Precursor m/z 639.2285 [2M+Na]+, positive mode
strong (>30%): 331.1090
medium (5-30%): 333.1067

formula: C15H20N2O3S
precursor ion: C30H40N4NaO6S2+
instrument: Bruker timsTOF Pro 2
collision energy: 40 eV
ccs: 241.6
